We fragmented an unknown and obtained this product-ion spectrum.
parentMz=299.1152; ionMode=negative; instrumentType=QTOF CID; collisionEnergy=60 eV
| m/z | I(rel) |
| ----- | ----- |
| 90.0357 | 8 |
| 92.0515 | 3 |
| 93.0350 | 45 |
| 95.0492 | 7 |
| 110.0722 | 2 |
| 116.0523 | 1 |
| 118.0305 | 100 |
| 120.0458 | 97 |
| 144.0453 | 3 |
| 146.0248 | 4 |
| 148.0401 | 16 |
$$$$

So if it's [M-H]-, the molecule itself is 299.1152 + 1.0073 = 300.1225 Da.
Taking C15H16N4O3 from the 37 candidates at 10 ppm (+0.8 ppm error, RDBE 10).
Going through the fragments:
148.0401 C8H6NO2-, loss of C7H9N3O
146.0248 C8H4NO2-, loss of C7H11N3O
144.0453 C9H6NO-, loss of C6H9N3O2
120.0458 C7H6NO-, loss of C8H9N3O2
118.0305 C7H4NO-, loss of C8H11N3O2
95.0492 C6H7O-, loss of C9H8N4O2
93.0350 C6H5O-, loss of C9H10N4O2
90.0357 C6H4N-, loss of C9H11N3O3
Cleavage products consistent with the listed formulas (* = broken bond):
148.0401 *N1C(=O)COc2ccccc21
146.0248 *N1C(=O)COc2ccccc21
95.0492 *Oc1ccccc1*
93.0350 *Oc1ccccc1*
Everything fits Cn1nc(C)cc1NC(=O)CN1C(=O)COc2ccccc21, a C15H16N4O3 molecule.
